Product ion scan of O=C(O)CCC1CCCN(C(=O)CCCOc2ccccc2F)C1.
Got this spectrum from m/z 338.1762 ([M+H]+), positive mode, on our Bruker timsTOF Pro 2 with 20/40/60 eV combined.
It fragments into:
79.0554 2
81.0709 4 C6H9+
86.0611 3 C4H8NO+
95.0866 8 C7H11+
96.0820 23 C6H10N+
123.0810 3 C8H11O+
138.0920 6
140.1078 46 C8H14NO+
158.1181 17 C8H16NO2+
181.0665 6 C10H10FO2+
226.1442 100 C12H20NO3+
338.1767 63 C18H25FNO4+
CCS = 179.5
